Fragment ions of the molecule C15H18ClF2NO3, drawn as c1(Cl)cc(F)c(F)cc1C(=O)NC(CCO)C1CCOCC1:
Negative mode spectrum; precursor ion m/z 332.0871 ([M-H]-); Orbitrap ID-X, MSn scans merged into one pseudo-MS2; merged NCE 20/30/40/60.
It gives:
strong (>30%): 41.9981 [CNO-] 109.0660 [C7H9O-] 110.0612 [C6H8NO-] 139.0761 [C8H11O2-] 140.0713 [C7H10NO2-] 146.9814 [C6H2ClF2-] 332.0864 [C15H17ClF2NO3-]
medium (5-30%): 44.0138 [CH2NO-] 80.0505 [C5H6N-] 82.0662 [C5H8N-] 83.0502 [C5H7O-] 184.0973 [C9H14NO3-]
